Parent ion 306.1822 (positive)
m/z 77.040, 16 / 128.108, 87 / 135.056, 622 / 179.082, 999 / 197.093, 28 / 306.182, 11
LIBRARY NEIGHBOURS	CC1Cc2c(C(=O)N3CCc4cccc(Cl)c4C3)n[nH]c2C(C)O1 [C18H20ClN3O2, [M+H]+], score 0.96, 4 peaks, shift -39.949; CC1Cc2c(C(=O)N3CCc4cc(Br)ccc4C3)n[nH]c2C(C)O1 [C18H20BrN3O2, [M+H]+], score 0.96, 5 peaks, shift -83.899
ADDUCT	[M+H]+
FORMULA	C16H23N3O3
GROUPS	amide, pyrazole
SMILES	c12c(C(=O)N3CC4(CCCCO4)C3)n[nH]c1C(C)OC(C)C2
INSTRUMENT	Bruker timsTOF Pro 2
COLLISION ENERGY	40 eV
CCS	175.0
